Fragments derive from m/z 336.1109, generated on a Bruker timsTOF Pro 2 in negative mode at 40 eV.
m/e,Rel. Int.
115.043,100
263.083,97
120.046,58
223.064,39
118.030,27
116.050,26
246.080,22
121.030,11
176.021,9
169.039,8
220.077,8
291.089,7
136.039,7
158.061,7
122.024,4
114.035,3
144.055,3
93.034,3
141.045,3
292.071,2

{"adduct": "[M-H]-", "formula": "C17H15N5O3", "precursor_ion": "C17H14N5O3-", "fragments": "120.046 C7H6NO-, 118.030 C7H4NO-, 115.043 C8H5N-", "name": "N-methyl-N-[(4-nitrophenyl)methyl]-3-(1H-1,2,3-triazol-1-yl)benzamide", "smiles": "CN(Cc1ccc([N+](=O)[O-])cc1)C(=O)c1cccc(-n2ccnn2)c1"}
